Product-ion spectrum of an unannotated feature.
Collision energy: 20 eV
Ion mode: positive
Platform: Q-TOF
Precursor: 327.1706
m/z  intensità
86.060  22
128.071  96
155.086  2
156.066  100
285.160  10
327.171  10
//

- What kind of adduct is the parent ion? [M+H]+
- Identify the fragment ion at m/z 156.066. C7H10NO3+
- Molecular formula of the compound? C19H22N2O3
- Sum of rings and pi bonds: 10
- SMILES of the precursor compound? CC(=O)N1CC(O)CC1C(=O)NCCc1cccc2ccccc12
